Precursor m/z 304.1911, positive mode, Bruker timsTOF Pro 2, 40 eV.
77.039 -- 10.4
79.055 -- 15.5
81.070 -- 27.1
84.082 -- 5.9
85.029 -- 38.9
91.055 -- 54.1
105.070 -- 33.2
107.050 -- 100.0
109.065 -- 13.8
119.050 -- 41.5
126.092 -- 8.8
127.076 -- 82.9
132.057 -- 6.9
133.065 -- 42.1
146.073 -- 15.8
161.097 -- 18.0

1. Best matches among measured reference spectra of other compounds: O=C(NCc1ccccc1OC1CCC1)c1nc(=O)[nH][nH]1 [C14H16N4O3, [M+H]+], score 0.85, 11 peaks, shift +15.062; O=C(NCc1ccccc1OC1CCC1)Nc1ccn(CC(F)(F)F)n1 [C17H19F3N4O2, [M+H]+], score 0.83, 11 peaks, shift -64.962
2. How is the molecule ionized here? [M+H]+
3. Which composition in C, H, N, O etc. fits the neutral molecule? C18H25NO3
4. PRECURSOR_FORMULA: C18H26NO3+
5. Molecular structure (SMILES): O=C(CCC1CCCO1)NCc1ccccc1OCC1CC1
